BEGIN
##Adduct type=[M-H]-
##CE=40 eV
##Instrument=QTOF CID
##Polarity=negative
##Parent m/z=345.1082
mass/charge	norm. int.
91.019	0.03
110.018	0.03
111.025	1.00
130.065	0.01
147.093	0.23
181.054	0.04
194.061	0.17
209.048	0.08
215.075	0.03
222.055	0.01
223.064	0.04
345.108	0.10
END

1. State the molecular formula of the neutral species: C18H19FN2O2S
2. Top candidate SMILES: O=C(Nc1ccccc1CN1CCSCC1)c1ccc(O)cc1F
